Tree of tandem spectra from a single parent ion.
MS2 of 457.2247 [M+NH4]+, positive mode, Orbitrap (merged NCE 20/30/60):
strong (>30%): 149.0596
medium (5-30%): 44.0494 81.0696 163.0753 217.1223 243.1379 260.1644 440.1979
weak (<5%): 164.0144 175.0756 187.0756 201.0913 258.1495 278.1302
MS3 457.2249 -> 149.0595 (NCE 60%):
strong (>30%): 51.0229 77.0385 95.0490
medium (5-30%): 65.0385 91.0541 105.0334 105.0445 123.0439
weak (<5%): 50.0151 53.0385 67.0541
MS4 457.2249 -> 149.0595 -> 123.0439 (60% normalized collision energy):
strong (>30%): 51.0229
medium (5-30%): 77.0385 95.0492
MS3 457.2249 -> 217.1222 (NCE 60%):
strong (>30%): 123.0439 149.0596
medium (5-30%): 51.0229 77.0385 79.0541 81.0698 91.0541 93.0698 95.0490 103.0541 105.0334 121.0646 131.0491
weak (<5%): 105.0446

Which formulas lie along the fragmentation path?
C24H30FN4O4+ -(C15H21FN4O2)-> C9H9O2+ -(C2H2)-> C7H7O2+
C24H30FN4O4+ -(C10H13FN4O2)-> C14H17O2+
Q: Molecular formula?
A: C24H26FN3O4
Q: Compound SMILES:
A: CC1c2cc3c(cc2C2(CCCC2)CN1C(=O)Nc1ccc(F)c(C(N)=O)c1)OCCO3
